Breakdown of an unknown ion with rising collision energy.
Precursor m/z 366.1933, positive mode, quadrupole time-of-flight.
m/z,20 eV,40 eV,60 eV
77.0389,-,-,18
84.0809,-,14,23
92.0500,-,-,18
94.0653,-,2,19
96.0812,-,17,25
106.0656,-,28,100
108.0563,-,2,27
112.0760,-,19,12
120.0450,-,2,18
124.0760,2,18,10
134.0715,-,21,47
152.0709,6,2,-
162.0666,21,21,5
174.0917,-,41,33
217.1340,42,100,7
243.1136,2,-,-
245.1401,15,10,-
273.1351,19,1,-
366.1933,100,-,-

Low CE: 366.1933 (C20H24N5O2+) most intense. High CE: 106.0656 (C7H8N+) most intense.
ADDUCT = [M+H]+
FORMULA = C20H23N5O2
SMILES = Cn1cc(-c2cc(CN3CCCC(C(=O)Nc4ccccc4)C3)on2)cn1
